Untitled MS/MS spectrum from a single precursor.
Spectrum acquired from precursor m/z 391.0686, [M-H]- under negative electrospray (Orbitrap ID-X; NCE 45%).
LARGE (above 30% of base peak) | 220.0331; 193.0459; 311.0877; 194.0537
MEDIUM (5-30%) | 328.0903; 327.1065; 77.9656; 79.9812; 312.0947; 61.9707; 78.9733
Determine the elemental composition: C17H14F2N4O3S
SMILES: NS(=O)(=O)Cc1ccc(C(=O)Nc2cc(-c3cc(F)cc(F)c3)[nH]n2)cc1
